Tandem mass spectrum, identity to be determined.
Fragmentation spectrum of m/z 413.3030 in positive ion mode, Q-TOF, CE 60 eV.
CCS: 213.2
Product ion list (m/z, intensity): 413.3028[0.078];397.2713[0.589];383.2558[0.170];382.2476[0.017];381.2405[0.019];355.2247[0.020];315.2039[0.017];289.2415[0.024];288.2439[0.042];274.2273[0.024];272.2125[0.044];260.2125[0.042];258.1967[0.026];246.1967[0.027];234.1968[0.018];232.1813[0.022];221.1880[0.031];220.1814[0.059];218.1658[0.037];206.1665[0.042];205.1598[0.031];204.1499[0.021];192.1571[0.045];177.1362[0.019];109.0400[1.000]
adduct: [M+H]+
neutral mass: 412.2951
fragments: 397.2713 C22H33N6O+; 383.2558 C21H31N6O+; 272.2125 C17H26N3+; 220.1814 C13H22N3+; 109.0400 C5H5N2O+
formula: C23H36N6O
rdbe: 9
smiles: Cn1cc(C(=O)NCC2CCN(c3cc(C(C)(C)C)nc(C(C)(C)C)n3)CC2)cn1
name: N-{[1-(2,6-di-tert-butylpyrimidin-4-yl)piperidin-4-yl]methyl}-1-methyl-1H-pyrazole-4-carboxamide
